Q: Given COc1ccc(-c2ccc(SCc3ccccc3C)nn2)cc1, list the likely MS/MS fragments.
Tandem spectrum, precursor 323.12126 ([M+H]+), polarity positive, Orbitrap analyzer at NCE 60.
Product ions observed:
105.06952 = 100 <C8H9+> | 219.05863 = 25 <C11H11N2OS+> | 218.05076 = 7 <C11H10N2OS+> | 79.05390 = 7 <C6H7+> | 103.05388 = 4 <C8H7+> | 204.03514 = 3 <C10H8N2OS+> | 95.04881 = 3 <C6H7O+> | 191.03972 = 3
